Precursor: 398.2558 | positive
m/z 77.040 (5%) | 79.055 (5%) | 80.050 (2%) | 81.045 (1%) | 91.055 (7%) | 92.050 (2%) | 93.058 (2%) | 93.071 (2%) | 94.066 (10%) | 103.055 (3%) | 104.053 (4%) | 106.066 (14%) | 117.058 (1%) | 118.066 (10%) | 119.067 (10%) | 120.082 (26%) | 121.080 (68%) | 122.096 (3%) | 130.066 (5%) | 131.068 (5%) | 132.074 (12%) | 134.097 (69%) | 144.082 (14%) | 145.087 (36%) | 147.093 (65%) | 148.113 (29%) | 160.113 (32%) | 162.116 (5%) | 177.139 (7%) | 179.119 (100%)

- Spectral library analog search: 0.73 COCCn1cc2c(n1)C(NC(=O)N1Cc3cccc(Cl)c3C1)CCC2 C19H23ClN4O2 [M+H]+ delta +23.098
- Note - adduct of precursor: [M+H]+
- Composition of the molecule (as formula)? C22H31N5O2
- Deduce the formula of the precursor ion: C22H32N5O2+
- Best-matching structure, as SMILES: COCCn1cc2c(n1)C(NC(=O)N1Cc3ccccc3N(C)CC1C)CCC2
- Instrument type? Bruker timsTOF Pro 2
- Energy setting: 60 eV
- CCS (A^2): 194.4
